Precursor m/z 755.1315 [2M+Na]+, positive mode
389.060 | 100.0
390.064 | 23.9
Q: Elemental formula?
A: C16H18N2O4S2
Q: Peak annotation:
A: 389.060 C16H18N2NaO4S2+
Q: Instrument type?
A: Bruker timsTOF Pro 2
Q: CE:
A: 20 eV
Q: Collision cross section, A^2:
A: 266.1
